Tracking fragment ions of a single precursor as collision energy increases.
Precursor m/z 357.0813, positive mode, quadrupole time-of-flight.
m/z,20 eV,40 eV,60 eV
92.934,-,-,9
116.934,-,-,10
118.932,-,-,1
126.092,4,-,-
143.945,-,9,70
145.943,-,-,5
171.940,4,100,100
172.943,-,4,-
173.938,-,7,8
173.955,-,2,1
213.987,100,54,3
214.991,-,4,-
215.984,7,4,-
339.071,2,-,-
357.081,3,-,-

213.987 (C8H9BrNO+) rules the low-energy spectrum, and 171.940 (C5H3BrNO+) rules the high-energy one.
Adduct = [M+H]+
Fragments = 213.987 C8H9BrNO+; 171.940 C5H3BrNO+; 143.945 C4H3BrN+
Formula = C15H21BrN2O3
Smiles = c1(Br)cc(C(=O)N(CC(C)C(=O)O)C2CC2)n(C(C)C)c1
